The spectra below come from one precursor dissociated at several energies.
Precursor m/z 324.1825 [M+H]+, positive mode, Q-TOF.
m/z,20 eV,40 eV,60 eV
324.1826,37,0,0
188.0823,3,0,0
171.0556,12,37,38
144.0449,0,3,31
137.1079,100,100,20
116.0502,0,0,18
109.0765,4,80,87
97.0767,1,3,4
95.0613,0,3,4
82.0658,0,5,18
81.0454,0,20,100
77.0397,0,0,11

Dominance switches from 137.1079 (C8H13N2+) to 81.0454 (C4H5N2+) across the collision energy range.
{"fragments": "171.0556 C10H7N2O+; 137.1079 C8H13N2+; 109.0765 C6H9N2+; 81.0454 C4H5N2+; 77.0397 C6H5+", "formula": "C18H21N5O", "smiles": "c1(C(=O)NC(CC)c2cnn(CC)c2)c[nH]nc1-c1ccccc1"}
